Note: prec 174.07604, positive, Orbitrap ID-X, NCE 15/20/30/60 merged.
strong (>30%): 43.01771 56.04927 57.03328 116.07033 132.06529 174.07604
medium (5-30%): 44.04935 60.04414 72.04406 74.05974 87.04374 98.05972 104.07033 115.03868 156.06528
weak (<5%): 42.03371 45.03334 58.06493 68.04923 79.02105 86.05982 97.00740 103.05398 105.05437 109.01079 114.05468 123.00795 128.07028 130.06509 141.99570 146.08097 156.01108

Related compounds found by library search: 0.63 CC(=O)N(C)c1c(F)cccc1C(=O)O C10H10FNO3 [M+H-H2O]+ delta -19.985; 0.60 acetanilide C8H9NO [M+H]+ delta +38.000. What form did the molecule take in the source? [M+H]+. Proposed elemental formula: C7H11NO4. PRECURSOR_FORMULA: C7H12NO4+. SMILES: CC(=O)N1CC(OCC(=O)O)C1.
